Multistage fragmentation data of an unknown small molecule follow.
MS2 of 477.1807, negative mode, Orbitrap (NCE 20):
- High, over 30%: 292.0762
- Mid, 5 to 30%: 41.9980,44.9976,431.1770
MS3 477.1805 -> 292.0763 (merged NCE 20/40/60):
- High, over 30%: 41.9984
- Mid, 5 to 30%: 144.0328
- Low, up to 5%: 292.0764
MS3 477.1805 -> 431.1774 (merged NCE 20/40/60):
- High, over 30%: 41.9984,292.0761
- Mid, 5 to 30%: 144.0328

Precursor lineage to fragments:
C22H29N4O6S- -(C9H15NO3)-> C13H14N3O3S-
C22H29N4O6S- -(CH2O2)-> C21H27N4O4S-
1. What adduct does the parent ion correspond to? [M+HCOO]-
2. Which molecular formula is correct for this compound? C21H28N4O4S
3. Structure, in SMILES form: O=C(NC1CCCCCC1)c1nnc(-c2ccc(S(=O)(=O)N3CCCCC3)cc2)o1
4. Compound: N-CYCLOHEPTYL-5-[4-(PIPERIDINE-1-SULFONYL)PHENYL]-1,3,4-OXADIAZOLE-2-CARBOXAMIDE
